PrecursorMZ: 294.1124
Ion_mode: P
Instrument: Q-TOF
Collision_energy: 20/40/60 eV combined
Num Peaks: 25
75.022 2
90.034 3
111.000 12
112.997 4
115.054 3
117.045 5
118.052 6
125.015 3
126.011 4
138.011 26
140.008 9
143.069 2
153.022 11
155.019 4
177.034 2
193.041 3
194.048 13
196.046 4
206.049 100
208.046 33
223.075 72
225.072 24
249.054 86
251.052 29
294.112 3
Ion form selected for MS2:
[M+H]+
What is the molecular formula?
C13H16ClN5O
Which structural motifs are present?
urea, benzene ring, aryl chloride
Please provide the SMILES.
c1cc(Cl)ccc1-c1n[nH]c(CCNC(=O)NCC)n1
